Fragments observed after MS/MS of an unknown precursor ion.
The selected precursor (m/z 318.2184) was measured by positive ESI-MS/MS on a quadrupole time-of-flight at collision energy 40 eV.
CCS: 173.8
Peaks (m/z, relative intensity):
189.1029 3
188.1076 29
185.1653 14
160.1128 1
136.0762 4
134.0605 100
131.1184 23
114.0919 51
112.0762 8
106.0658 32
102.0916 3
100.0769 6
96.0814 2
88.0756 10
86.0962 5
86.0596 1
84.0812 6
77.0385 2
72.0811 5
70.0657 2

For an [M+H]+ ion, the uncharged species has mass 318.2184 - 1.0073 = 317.2111 Da.
A 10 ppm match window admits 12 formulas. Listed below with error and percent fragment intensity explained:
C15H28FN3O3 -1.1 ppm, 40%
C18H27N3O2 +2.5 ppm, 96%
C13H28ClN7 +5.2 ppm, 49%
C11H24FN9O +7.4 ppm, 62%
C15H31N3O2S -8.1 ppm, 40%
Top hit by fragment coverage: C18H27N3O2 [+2.5 ppm, RDBE 7]
Candidate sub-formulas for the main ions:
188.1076 C12H14NO+, loss of C6H14N2O
185.1653 C10H21N2O+, loss of C8H7NO
134.0605 C8H8NO+, loss of C10H20N2O
131.1184 C6H15N2O+, loss of C12H13NO
114.0919 C6H12NO+, loss of C12H16N2O
106.0658 C7H8N+, loss of C11H20N2O2
88.0756 C4H10NO+, loss of C14H18N2O
The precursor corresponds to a C18H27N3O2 species with structure C1CN(C)CC(CN(CC2CC2)C(=O)Cc2ccc(C)nc2)O1.
